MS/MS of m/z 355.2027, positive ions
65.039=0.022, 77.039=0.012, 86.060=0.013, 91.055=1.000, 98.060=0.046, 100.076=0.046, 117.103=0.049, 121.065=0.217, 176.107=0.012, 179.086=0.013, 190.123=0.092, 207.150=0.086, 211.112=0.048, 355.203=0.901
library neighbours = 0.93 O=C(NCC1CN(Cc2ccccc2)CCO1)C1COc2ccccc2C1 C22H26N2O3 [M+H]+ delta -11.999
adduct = [M+H]+
formula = C21H26N2O3
smiles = COc1ccc(CC(=O)NCC2CN(Cc3ccccc3)CCO2)cc1
name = N-[(4-benzylmorpholin-2-yl)methyl]-2-(4-methoxyphenyl)acetamide
instrument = Bruker timsTOF Pro 2
collision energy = stepped 20/40/60 eV
ccs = 183.5
